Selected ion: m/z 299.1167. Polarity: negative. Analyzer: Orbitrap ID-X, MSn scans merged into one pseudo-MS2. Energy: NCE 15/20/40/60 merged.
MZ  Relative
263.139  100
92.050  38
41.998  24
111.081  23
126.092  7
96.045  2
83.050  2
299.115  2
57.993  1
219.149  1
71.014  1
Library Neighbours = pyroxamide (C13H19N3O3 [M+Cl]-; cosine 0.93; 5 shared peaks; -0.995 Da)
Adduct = [M+Cl]-
Neutral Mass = 264.1474
Formula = C14H20N2O3
Neutral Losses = ClH (hydrogen chloride) to 263.139
Np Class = Amino acids and Peptides; Small peptides
Smiles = O=C(CCCCCCC(=O)Nc1ccccc1)NO
Name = Vorinostat
Reported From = Humicola fuscoatra
